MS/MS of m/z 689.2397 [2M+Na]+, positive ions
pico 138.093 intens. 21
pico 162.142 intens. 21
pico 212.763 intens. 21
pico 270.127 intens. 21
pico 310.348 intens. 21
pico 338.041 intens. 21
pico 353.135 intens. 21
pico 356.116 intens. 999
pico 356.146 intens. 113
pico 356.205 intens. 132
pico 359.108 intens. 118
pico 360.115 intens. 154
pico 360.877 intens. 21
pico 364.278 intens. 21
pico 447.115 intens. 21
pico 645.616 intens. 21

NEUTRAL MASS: 333.1244
FORMULA: C17H20ClN3O2
RDBE: 9
SMILES: CC(C)n1nccc1C(=O)NC1CCCOc2cc(Cl)ccc21
INSTRUMENT: Bruker timsTOF Pro 2
COLLISION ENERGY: stepped 20/40/60 eV
CCS: 245.9
